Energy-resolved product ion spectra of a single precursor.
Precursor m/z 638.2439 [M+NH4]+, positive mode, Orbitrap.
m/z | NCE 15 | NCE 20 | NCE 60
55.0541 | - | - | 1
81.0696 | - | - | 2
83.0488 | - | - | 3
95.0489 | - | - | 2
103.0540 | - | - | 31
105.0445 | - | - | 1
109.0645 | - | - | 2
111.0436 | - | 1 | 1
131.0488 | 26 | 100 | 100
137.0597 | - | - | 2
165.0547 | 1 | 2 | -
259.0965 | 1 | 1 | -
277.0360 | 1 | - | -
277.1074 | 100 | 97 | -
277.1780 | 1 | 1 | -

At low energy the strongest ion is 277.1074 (C15H17O5+), but at high energy 131.0488 (C9H7O+) outgrows it.
Question: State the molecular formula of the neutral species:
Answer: C30H36O14
Question: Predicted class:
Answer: Terpene glycosides
Question: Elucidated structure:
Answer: C1(O)C(O)C(CO)OC(OC2OC=CC3(OC4OC(C)C(O)C(OC(=O)C=Cc5ccccc5)C4O)C(=O)C=C(C)C23)C1O
